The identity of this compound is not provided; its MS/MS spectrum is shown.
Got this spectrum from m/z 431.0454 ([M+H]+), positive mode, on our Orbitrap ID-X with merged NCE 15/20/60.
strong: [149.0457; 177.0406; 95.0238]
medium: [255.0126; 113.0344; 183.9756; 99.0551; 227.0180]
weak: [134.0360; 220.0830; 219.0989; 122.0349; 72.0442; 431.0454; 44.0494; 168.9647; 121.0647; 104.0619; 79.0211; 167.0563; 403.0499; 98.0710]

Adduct [M+H]+ -> M = 431.0454 - 1.0073 = 430.0381 Da
Allowing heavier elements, C17H15BrN6O3 fits at -1.8 ppm (RDBE 13).
Product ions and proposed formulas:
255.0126 C10H12BrN2O+, loss of C7H4N4O2
227.0180 C9H12BrN2+, loss of C8H4N4O3
220.0830 C9H10N5O2+, loss of C8H6BrNO
183.9756 C7H7BrN+, loss of C10H9N5O3
177.0406 C7H5N4O2+, loss of C10H11BrN2O
149.0457 C6H5N4O+, loss of C11H11BrN2O2
113.0344 C4H5N2O2+, loss of C13H11BrN4O
99.0551 C4H7N2O+, loss of C13H9BrN4O2
95.0238 C4H3N2O+, loss of C13H13BrN4O2
Verdict: c1ccc(C2C(=O)NCCN2C(=O)Cn2ncn3nccc3c2=O)c(Br)c1 (formula C17H15BrN6O3).
